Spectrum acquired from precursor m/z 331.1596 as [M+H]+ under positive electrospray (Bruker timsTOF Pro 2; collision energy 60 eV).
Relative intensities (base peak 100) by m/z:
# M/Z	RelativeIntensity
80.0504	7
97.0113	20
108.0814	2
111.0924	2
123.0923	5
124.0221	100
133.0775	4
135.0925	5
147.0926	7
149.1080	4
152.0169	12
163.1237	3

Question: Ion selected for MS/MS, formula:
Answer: C17H23N4OS+
Question: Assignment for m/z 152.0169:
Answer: C7H6NOS+
Question: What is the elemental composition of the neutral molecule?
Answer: C17H22N4OS
Question: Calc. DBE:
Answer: 9
Question: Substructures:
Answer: amide; pyrrolidine; pyrazole; thiazole
Question: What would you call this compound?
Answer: 2-cyclopropyl-5-[2-(1,3,5-trimethyl-1H-pyrazol-4-yl)pyrrolidine-1-carbonyl]-1,3-thiazole
Question: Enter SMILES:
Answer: Cc1nn(C)c(C)c1C1CCCN1C(=O)c1cnc(C2CC2)s1
